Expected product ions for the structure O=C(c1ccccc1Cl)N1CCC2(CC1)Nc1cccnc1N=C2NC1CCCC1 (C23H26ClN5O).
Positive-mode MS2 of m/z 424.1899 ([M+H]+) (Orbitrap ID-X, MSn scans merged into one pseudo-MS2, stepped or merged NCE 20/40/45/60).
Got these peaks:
75.0228 [20%] "C6H3+"
82.0524 [6%] "C4H6N2+"
93.0446 [17%] "C5H5N2+"
109.0633 [15%]
111.0552 [10%]
129.0100 [7%]
138.9943 [23%] "C7H4ClO+"
139.0056 [14%]
146.0711 [27%] "C8H8N3+"
169.0634 [6%] "C10H7N3+"
172.0868 [6%] "C10H10N3+"
173.0822 [11%] "C9H9N4+"
174.1025 [95%] "C10H12N3+"
184.0869 [17%] "C11H10N3+"
356.1271 [5%] "C18H19ClN5O+"
424.1894 [100%] "C23H27ClN5O+"
